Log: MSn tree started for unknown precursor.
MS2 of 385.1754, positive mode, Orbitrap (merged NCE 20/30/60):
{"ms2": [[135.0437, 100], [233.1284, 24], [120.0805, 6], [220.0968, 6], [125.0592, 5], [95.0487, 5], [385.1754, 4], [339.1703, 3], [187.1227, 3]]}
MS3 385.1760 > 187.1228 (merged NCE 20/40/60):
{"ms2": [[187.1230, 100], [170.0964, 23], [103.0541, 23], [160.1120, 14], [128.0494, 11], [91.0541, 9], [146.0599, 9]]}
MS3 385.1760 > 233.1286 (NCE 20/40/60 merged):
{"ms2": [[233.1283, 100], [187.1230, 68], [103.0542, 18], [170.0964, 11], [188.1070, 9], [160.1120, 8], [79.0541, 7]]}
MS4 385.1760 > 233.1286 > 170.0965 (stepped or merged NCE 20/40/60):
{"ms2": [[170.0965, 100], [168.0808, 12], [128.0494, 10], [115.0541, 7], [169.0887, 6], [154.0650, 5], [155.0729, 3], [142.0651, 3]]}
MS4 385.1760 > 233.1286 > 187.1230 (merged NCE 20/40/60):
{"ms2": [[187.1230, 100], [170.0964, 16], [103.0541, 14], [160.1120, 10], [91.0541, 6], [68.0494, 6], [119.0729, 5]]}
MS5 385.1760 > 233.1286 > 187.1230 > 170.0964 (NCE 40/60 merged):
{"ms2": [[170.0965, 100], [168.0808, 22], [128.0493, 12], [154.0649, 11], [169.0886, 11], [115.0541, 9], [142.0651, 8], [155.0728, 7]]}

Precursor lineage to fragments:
C21H25N2O5+ -(C9H10O5)-> C12H15N2+
C21H25N2O5+ -(C8H8O3)-> C13H17N2O2+ -(CH5NO2)-> C12H12N+
C21H25N2O5+ -(C8H8O3)-> C13H17N2O2+ -(CH2O2)-> C12H15N2+ -(H3N)-> C12H12N+
Precursor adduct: [M+H]+. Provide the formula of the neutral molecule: C21H24N2O5. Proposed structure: COc1ccc(C(=O)NCCCC(=O)NC(Cc2ccccc2)C(=O)O)cc1.
